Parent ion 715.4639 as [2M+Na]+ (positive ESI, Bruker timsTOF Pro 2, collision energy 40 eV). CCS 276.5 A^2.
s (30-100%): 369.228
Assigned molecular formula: C19H30N4O2. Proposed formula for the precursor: C38H60N8NaO4+.
